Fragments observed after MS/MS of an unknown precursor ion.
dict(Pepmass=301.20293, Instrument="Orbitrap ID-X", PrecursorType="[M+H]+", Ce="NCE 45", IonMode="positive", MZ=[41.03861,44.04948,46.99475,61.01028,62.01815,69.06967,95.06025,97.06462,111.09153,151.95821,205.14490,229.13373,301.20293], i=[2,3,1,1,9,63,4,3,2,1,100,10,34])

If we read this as [M+H]+, the neutral should be 301.20293 - 1.0073 = 300.1957 Da.
Candidates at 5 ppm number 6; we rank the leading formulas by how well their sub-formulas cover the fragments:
C17H24N4O +2.1 ppm, 94%
C14H25FN4O2 -1.7 ppm, 39%
C15H29N2O2P -3.4 ppm, 39%
best_formula=C17H24N4O ppm_error=+2.1 rdbe=8
Major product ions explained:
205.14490 C11H17N4+, loss of C6H8O
97.06462 C6H9O+, loss of C11H16N4
95.06025 C5H7N2+, loss of C12H18N2O
69.06967 C5H9+, loss of C12H16N4O
44.04948 C2H6N+, loss of C15H19N3O
Fragment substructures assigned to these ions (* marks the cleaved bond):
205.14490 *N1CC2CN(c3cc(C)ncn3)CC2C1
97.06462 *C(=O)C1CCCC1
95.06025 *c1cc(C)ncn1
69.06967 *C1CCCC1
With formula C17H24N4O, the structure that explains the spectrum is Cc1cc(N2CC3CN(C(=O)C4CCCC4)CC3C2)ncn1.
